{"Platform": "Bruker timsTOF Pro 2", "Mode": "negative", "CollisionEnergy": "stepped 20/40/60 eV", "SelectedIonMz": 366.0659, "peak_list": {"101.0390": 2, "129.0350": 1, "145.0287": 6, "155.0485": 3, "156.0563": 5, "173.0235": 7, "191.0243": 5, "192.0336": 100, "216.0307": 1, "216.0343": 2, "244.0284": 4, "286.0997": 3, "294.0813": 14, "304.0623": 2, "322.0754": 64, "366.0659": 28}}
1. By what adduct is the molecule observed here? [M-H]-
2. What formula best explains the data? C19H14ClN3O3
3. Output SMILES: O=C1OC(C(=O)Nc2ccc(Cl)cc2-n2cccn2)Cc2ccccc21
4. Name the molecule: N-[4-chloro-2-(1H-pyrazol-1-yl)phenyl]-1-oxo-3,4-dihydro-1H-2-benzopyran-3-carboxamide
